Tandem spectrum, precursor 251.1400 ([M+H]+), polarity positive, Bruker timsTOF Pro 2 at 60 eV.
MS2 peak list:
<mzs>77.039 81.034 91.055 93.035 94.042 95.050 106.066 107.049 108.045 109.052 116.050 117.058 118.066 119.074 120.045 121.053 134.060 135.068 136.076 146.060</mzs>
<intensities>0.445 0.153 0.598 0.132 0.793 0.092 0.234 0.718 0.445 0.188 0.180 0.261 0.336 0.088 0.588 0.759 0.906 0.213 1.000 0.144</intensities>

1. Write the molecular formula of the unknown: C13H18N2O3
2. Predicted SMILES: CCOC(=O)N1CCN(c2ccc(O)cc2)CC1
3. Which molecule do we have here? ethyl 4-(4-hydroxyphenyl)piperazine-1-carboxylate
